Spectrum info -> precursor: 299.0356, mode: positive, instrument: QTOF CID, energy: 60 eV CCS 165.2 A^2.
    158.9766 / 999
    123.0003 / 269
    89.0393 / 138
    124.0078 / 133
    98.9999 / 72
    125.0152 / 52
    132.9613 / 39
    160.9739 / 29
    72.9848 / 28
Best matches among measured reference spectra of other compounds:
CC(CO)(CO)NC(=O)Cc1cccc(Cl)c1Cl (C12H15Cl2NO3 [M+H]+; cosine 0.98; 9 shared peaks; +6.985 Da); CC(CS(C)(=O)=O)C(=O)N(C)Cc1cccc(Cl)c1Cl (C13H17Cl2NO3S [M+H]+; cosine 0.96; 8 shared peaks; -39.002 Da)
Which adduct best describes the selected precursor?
[M+H]+
Molecular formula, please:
C13H12Cl2N2O2
Precursor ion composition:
C13H13Cl2N2O2+
Functional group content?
amide; benzene ring; aryl chloride
Elucidated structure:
Cc1oncc1CNC(=O)Cc1c(Cl)cccc1Cl
